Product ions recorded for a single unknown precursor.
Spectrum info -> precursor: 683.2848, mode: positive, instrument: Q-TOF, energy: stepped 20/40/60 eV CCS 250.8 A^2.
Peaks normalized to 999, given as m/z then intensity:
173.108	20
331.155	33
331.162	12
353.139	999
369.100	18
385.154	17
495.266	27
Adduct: [2M+Na]+
Neutral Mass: 330.1492
Precursor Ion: C34H38F2N8NaO4+
Formula: C17H19FN4O2
Rdbe: 10
Groups: amide, methoxy, benzene ring, pyrrolidine, aryl fluoride
Smiles: COC1CC(c2ncn[nH]2)N(C(=O)CC=Cc2ccccc2F)C1
